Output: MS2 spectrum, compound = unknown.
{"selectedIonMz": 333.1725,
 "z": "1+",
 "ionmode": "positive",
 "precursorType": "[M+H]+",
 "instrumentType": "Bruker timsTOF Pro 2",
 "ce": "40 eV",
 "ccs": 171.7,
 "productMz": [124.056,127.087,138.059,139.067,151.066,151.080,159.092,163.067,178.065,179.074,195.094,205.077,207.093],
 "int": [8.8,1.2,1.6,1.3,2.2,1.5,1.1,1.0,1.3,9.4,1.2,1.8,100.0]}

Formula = C17H21FN4O2
Smiles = c1c(N2CCCC2=O)ccc(F)c1NCc1nc(C(C)(C)C)no1
Name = 1-(3-{[(3-tert-butyl-1,2,4-oxadiazol-5-yl)methyl]amino}-4-fluorophenyl)pyrrolidin-2-one
